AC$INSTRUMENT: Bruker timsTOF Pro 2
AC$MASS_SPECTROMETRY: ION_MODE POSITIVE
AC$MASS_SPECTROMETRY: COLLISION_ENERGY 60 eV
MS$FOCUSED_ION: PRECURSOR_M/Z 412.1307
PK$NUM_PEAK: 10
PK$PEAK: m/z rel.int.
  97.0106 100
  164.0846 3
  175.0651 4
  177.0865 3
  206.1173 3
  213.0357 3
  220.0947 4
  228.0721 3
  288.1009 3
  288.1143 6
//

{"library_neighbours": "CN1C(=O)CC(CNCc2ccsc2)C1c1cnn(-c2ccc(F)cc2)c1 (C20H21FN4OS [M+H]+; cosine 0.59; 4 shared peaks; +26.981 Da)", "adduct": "[M+Na]+", "neutral_mass": "389.1409", "formula": "C19H23N3O4S", "precursor_ion": "C19H23N3NaO4S+", "fragments": "97.0106 C5H5S+", "rdbe": "10", "smiles": "CNC(=O)NC(=O)CN1CCc2cc(OC)c(OC)cc2C1c1cccs1"}
